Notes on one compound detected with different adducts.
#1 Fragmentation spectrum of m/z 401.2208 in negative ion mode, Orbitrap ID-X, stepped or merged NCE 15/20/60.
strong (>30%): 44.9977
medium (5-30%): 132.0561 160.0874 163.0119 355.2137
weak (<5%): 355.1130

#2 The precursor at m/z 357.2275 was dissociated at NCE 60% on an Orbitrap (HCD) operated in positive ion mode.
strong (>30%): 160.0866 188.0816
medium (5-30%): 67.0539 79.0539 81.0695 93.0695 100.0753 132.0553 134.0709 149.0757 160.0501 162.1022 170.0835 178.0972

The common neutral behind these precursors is 356.2226 from 401.2208 as [M+HCOO]-, 356.2202 from 357.2275 as [M+H]+.
- Elemental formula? C20H28N4O2
- Annotate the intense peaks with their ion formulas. from the [M+H]+ precursor, 188.0816 C10H10N3O+, 160.0866 C9H10N3+, 160.0501 C8H6N3O+, 134.0709 C7H8N3+, 132.0553 C7H6N3+
- Enter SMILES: CCn1ncc2cc(C(=O)NC3CCC4(CCOCC4)CC3)c(C)nc21
